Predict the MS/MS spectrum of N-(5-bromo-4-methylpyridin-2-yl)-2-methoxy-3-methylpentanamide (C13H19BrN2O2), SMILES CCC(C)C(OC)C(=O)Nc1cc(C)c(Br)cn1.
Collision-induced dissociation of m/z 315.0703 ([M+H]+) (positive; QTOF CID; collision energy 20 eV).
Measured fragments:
315.071	999	C13H20BrN2O2+
212.966	807	C7H6BrN2O+
283.044	405	C12H16BrN2O+
101.097	219	C6H13O+
255.050	209	C11H16BrN2+
186.987	172	C6H8BrN2+
265.035	68	C12H14BrN2+
226.982	25	C8H8BrN2O+
97.065	20	C6H9O+
CCS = 167.3
